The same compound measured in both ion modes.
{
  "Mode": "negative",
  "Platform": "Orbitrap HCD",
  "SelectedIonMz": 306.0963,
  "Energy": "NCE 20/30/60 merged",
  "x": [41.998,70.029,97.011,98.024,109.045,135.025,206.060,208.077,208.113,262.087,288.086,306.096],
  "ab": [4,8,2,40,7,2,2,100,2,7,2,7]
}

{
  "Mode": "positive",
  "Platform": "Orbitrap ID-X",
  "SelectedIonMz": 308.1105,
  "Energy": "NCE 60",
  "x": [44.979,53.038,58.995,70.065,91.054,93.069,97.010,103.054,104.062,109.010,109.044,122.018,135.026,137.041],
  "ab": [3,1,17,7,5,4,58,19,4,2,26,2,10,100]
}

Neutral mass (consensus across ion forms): 307.1036 from 306.0963 as [M-H]-; 307.1032 from 308.1105 as [M+H]+
formula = C16H18FNO2S
fragments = from the [M+H]+ precursor, 137.041 C8H9S+, 135.026 C8H7S+, 109.044 C7H6F+, 103.054 C8H7+, 97.010 C5H5S+
name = 2-(4-fluorophenyl)-N-{2-hydroxy-2-[(thiophen-3-yl)methyl]propyl}acetamide
smiles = CC(O)(CNC(=O)Cc1ccc(F)cc1)Cc1ccsc1
